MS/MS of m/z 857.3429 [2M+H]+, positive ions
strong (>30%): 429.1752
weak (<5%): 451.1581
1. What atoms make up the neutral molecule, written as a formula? C19H23F3N4O4
2. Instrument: Bruker timsTOF Pro 2
3. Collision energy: 20 eV
4. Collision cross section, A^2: 278.5
